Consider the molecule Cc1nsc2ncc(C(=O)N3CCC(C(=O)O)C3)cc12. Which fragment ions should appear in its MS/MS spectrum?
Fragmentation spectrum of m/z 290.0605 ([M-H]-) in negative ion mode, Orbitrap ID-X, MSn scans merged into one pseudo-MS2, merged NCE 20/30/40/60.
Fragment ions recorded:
149.0177 (100)
246.0708 (67)
290.0616 (66)
81.9755 (42)
123.0020 (29)
70.9834 (24)
103.0302 (12)
50.0035 (8)
